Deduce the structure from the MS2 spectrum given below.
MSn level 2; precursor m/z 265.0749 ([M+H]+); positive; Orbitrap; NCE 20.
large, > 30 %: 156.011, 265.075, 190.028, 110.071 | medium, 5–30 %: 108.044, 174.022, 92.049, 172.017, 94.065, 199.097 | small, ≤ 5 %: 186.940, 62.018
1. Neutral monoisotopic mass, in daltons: 264.0681
2. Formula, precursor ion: C11H13N4O2S+
3. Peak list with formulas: 172.017 C5H6N3O2S+; 156.011 C6H6NO2S+; 110.071 C5H8N3+; 94.065 C6H8N+; 92.049 C6H6N+
4. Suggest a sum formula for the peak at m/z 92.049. C6H6N+
5. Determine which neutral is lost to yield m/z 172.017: C6H7N
6. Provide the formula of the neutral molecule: C11H12N4O2S
7. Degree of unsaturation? 8
8. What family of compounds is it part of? Benzene and substituted derivatives / Benzenesulfonamides
9. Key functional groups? aniline nitrogen; sulfonamide; benzene ring; pyrimidine
10. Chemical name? sulfamerazine
11. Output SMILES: Cc1ccnc(NS(=O)(=O)c2ccc(N)cc2)n1
